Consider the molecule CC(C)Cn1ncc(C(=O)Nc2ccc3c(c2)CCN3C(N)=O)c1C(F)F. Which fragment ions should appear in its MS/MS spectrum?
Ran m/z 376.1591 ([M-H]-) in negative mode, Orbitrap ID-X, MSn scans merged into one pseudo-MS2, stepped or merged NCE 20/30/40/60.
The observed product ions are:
65.014; 69,
133.077; 63,
143.061; 54,
173.089; 75,
235.062; 64,
293.140; 100,
313.147; 54,
376.159; 97
